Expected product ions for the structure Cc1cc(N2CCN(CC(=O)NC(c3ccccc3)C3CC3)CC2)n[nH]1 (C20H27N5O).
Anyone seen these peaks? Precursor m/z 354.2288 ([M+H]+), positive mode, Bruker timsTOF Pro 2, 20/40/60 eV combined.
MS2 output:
91.0553 50 C7H7+
103.0550 2 C8H7+
115.0551 6 C9H7+
116.0630 13 C9H8+
124.0879 2 C6H10N3+
128.0630 2 C10H8+
129.0707 10 C10H9+
131.0865 100 C10H11+
136.0876 3 C7H10N3+
149.0832 3 C7H9N4+
164.1067 12 C10H14NO+
179.1301 22 C9H15N4+
222.1360 5 C10H16N5O+
354.2297 60 C20H28N5O+
